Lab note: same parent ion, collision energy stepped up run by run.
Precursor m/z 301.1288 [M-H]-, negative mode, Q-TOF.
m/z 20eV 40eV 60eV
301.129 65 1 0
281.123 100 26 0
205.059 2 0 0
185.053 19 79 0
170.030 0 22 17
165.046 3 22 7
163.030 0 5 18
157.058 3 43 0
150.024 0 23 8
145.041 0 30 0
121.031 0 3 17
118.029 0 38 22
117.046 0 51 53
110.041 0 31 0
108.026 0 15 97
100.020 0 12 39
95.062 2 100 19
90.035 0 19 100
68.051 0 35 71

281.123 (C13H15F2N4O-) dominates at low energy and 90.035 (C6H4N-) at high energy.
Fragment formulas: 281.123 C13H15F2N4O-, 185.053 C8H7F2N2O-, 170.030 C7H4F2N2O-, 157.058 C7H7F2N2-, 145.041 C8H5N2O-, 118.029 C7H4NO-, 117.046 C7H5N2-, 110.041 C6H5FN-. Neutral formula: C13H17F3N4O. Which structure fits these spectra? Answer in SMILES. Cc1cnn(C)c1C(=O)NCC12CNCC1(C(F)(F)F)C2.
